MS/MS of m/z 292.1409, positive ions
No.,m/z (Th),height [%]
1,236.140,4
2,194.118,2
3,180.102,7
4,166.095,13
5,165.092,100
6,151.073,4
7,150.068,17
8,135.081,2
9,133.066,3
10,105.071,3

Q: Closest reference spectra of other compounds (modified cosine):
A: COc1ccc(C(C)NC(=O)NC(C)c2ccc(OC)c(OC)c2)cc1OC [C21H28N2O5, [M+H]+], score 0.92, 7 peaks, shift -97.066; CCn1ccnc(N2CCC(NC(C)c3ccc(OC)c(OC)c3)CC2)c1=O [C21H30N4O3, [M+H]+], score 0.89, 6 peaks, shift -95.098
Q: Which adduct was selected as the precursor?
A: [M+H]+
Q: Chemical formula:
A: C13H17N5O3
Q: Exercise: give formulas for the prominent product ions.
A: 180.102 C10H14NO2+; 165.092 C10H13O2+; 133.066 C9H9O+; 105.071 C8H9+
Q: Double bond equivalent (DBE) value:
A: 8
Q: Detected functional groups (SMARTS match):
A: amide, methoxy, benzene ring
Q: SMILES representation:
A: COc1ccc(CCNC(=O)Cn2cnnn2)cc1OC
Q: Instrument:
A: Bruker timsTOF Pro 2
Q: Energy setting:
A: 20 eV
Q: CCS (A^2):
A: 156.5
